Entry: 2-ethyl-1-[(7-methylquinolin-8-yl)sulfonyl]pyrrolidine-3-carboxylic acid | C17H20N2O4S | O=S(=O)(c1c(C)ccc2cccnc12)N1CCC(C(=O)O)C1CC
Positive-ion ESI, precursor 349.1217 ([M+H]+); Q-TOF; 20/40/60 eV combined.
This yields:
MINOR (up to 5%): 114.054 [C5H8NO2+]. INTERMEDIATE (5 to 30%): 115.055 116.051 141.058 158.060 206.027 [C10H8NO2S+]. DOMINANT (over 30%): 142.065 [C10H8N+] 349.122 [C17H21N2O4S+].
Ion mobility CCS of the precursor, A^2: 172.6
